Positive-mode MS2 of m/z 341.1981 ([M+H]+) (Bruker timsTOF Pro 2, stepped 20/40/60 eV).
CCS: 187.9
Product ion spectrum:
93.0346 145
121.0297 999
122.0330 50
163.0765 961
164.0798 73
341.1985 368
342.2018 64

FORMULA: C19H24N4O2
SMILES: CCCOc1ccc(C(=O)N2CCC(Nc3cccnn3)CC2)cc1
